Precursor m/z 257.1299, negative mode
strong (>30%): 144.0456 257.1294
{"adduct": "[M-H]-", "formula": "C15H18N2O2", "smiles": "CC(C)(C)CNC(=O)c1cc2ccccc2c(=O)[nH]1", "instrument": "Bruker timsTOF Pro 2", "collision_energy": "20 eV", "ccs": "167.0"}
